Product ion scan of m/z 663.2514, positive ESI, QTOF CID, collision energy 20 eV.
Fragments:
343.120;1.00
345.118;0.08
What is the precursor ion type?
[2M+Na]+
Determine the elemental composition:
C15H20N4O2S
Can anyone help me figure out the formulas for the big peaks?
343.120 C15H20N4NaO2S+
